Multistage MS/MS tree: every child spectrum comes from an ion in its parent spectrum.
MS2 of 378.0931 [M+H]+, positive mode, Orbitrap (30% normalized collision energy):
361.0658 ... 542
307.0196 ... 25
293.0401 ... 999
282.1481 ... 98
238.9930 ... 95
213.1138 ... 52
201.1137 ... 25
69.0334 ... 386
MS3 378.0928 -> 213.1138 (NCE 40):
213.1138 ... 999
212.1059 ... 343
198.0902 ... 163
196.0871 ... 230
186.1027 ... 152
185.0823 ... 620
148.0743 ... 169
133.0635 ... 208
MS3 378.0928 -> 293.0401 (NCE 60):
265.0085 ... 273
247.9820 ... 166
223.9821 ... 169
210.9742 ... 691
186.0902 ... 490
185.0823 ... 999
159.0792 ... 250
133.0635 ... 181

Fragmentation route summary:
C16H21BrN5O+ -(C4H8BrNO)-> C12H13N4+
C16H21BrN5O+ -(C4H7NO)-> C12H14BrN4+
FORMULA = C16H20BrN5O
SMILES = NC1CCCN(c2c(Br)cnc3[nH]cc(NC(=O)C4CC4)c23)C1
